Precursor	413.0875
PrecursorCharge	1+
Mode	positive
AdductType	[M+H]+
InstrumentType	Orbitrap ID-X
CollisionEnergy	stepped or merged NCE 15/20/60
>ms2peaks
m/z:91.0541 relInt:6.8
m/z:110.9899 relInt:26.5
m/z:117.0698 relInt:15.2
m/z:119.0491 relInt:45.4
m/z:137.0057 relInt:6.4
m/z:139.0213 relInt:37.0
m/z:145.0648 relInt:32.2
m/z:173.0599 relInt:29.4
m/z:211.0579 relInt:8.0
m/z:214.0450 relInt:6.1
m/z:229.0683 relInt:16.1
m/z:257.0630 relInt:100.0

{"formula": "C22H20O4S2", "smiles": "O=S(=O)(c1ccc(C)cc1)C(CC(=O)c1ccsc1)C(=O)c1ccc(C)cc1"}
